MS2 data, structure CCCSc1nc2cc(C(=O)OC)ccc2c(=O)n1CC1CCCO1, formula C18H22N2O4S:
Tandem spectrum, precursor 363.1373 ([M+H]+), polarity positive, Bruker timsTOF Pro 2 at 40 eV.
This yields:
strong (>30%): 220.0070 237.0335
medium (5-30%): 85.0649 239.0312 279.0801
weak (<5%): 67.0544 178.0508 222.0057 321.0909
